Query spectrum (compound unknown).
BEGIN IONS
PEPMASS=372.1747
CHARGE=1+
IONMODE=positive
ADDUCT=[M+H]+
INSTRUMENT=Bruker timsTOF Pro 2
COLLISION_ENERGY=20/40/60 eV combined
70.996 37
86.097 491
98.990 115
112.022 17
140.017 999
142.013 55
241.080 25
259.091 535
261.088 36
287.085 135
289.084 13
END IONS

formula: C20H25N3O2S
rdbe: 10
smiles: Cc1nc(C(=O)NC(Cc2ccccc2)C(=O)N2CCCCC2)c(C)s1
name: 2,5-dimethyl-N-[1-oxo-3-phenyl-1-(piperidin-1-yl)propan-2-yl]-1,3-thiazole-4-carboxamide
